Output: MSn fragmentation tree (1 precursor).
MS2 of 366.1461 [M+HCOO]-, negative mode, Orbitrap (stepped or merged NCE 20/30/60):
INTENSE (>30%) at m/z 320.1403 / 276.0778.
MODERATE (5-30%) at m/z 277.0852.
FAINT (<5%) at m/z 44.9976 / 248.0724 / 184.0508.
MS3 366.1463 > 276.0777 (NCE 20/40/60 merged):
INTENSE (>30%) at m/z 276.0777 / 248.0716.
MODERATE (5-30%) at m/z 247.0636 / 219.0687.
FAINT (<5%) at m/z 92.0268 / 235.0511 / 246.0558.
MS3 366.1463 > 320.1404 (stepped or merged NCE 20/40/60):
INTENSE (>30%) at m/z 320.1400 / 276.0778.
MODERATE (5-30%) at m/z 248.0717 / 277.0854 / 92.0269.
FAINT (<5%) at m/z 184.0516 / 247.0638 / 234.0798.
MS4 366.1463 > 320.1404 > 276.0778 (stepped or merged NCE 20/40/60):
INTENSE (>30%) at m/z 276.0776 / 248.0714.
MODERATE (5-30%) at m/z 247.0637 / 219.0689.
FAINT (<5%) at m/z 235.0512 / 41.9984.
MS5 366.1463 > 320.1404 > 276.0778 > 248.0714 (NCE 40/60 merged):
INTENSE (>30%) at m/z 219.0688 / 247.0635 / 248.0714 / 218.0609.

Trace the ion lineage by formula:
C20H20N3O4- -(C4H10O2)-> C16H10N3O2-
C20H20N3O4- -(CH2O2)-> C19H18N3O2- -(C3H8)-> C16H10N3O2- -(N2)-> C16H10NO2-
What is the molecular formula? C19H19N3O2
Write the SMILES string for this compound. CC(C)Oc1ccc(C(=O)Nc2cccc(-c3ccn[nH]3)c2)cc1
